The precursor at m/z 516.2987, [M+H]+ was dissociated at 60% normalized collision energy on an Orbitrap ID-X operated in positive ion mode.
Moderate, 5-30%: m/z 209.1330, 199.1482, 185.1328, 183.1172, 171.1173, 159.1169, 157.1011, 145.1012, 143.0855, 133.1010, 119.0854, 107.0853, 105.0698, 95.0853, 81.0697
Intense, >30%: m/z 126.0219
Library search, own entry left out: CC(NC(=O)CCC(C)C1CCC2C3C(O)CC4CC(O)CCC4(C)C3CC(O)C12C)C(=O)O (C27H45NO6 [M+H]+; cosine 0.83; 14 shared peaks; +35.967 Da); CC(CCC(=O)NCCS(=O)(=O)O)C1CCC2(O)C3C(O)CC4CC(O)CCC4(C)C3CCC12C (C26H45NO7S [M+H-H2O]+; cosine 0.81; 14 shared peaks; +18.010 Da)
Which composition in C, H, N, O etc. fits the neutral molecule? C26H45NO7S
Assigned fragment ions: 199.1482 C15H19+; 159.1169 C12H15+; 157.1011 C12H13+; 126.0219 C2H8NO3S+; 105.0698 C8H9+
What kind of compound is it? Lipids and lipid-like molecules / Steroids and steroid derivatives
Elucidated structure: CC(CCC(=O)NCCS(=O)(=O)O)C1CCC2C3C(O)CC4CC(O)CCC4(C)C3CC(O)C12C
Family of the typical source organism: Hominidae
